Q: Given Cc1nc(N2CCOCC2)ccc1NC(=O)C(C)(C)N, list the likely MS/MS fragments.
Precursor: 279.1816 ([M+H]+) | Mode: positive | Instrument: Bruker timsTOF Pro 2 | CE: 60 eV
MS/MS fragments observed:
[
'80.0504': 28
'107.0633': 42
'131.0619': 24
'132.0696': 42
'133.0755': 36
'147.0891': 55
'148.0882': 100
'149.0960': 30
'174.1038': 20
'176.1194': 21
'188.1191': 36
]
Collision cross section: 172.0
